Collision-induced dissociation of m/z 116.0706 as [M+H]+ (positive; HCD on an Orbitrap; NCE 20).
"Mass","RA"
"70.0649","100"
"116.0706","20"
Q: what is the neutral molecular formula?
C5H9NO2
Compound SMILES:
O=C(O)C1CCCN1
Best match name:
D-proline
